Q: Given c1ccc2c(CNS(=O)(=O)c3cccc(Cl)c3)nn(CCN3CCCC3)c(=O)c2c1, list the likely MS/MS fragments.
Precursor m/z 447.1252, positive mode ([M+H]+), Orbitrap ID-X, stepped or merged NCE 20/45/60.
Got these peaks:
98.096 [3]
117.057 [2]
129.010 [7]
130.029 [11]
139.006 [8]
144.044 [3]
145.052 [3]
172.063 [3]
173.071 [15]
174.961 [23]
185.071 [4]
200.082 [31]
201.090 [11]
376.052 [100]
447.125 [60]
